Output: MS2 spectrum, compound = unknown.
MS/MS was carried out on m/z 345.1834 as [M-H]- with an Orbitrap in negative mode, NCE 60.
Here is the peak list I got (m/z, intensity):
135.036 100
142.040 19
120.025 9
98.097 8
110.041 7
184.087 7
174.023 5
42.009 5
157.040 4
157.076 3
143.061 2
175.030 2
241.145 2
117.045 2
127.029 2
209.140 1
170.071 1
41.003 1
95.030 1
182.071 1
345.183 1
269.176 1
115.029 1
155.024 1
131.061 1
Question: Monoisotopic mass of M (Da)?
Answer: 346.1917
Question: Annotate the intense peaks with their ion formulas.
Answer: 142.040 C8H4N3-, 110.041 C6H5FN-, 98.097 C6H12N-
Question: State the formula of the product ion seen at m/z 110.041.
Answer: C6H5FN-
Question: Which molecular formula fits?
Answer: C17H23FN6O
Question: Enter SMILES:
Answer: CC(C)CN1CCN(C(=O)c2n[nH]nc2Nc2ccccc2F)CC1
